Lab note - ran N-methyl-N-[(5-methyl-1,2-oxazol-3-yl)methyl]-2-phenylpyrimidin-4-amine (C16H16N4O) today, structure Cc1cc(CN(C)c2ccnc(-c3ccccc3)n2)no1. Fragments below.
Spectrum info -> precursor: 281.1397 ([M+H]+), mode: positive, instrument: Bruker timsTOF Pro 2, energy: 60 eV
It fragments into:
**+++, above 30% of base peak** 155.061 129.058 184.087 104.050
**++, 5-30%** 128.050 96.045 103.044 81.046 157.075 77.039 102.047 118.066
